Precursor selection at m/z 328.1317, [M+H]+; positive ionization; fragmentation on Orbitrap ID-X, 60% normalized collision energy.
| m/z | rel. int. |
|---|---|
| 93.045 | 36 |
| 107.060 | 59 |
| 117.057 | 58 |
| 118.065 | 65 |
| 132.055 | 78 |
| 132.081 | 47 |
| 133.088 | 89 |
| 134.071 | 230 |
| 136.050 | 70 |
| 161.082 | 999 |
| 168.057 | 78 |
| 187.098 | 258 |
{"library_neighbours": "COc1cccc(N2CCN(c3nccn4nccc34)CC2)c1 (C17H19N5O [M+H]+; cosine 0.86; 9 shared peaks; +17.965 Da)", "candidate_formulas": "C17H18ClN5 (-2.0 ppm), C10H14F5N7 (+4.1 ppm), C22H17NO2 (-4.6 ppm), C11H23Cl2N5O2 (+4.7 ppm); 26 CHNOPSFCl formulas within 5 ppm", "formula": "C17H18ClN5", "fragments": "187.098 C10H11N4+, 168.057 C9H11ClN+, 161.082 C8H9N4+, 133.088 C9H11N+, 132.055 C7H6N3+", "smiles": "Cc1ccc(Cl)cc1N1CCN(c2nccn3nccc23)CC1"}
